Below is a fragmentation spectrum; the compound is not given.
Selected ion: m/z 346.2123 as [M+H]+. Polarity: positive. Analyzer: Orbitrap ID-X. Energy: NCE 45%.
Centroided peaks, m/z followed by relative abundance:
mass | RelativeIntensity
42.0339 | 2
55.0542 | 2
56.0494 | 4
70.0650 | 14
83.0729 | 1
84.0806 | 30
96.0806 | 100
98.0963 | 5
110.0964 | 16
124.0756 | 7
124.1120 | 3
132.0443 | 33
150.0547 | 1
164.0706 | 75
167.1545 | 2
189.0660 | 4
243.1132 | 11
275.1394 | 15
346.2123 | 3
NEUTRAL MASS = 345.2052
PRECURSOR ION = C19H28N3O3+
FRAGMENTS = 164.0706 C9H10NO2+, 132.0443 C8H6NO+, 96.0806 C6H10N+
DIAGNOSTIC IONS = 84.0806 = tetrahydropyridinium (piperidine type), 70.0650 = pyrrolinium (proline/pyrrolidine immonium)
FORMULA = C19H27N3O3
RDBE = 8
GROUPS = ester, amide, methoxy, tertiary amine, benzene ring, piperidine, pyrrolidine
SMILES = COC(=O)c1ccccc1NC(=O)CN1CCC(N2CCCC2)CC1
NAME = methyl 2-({[4-(1-pyrrolidinyl)-1-piperidinyl]acetyl}amino)benzoate
